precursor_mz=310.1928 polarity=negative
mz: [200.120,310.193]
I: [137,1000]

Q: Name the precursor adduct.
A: [M-H]-
Q: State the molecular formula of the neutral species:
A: C19H25N3O
Q: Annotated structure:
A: c12ccccc1[nH]c(C1CCCN(C(=O)C3CCCCC3)C1)n2
Q: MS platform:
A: Orbitrap ID-X
Q: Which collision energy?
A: NCE 20
